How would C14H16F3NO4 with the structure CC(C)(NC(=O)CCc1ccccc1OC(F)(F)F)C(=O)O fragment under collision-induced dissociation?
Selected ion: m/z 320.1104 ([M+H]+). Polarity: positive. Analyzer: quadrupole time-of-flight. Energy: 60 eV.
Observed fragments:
(103.055,100%) | (77.039,77%) | (109.046,64%) | (83.030,14%) | (102.047,7%) | (123.061,5%) | (149.041,5%) | (101.039,3%) | (97.045,2%)
CCS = 161.8
